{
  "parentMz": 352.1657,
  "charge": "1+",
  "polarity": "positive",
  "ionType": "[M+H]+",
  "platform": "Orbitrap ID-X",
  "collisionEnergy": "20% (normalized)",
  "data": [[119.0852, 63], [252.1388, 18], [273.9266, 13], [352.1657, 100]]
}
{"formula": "C20H21N3O3", "fragments": "252.1388 C17H18NO+; 119.0852 C9H11+", "groups": "amide, imide, urea, benzene ring", "smiles": "CC(C)(C(=O)Nc1ccc(CC2NC(=O)NC2=O)cc1)c1ccccc1"}
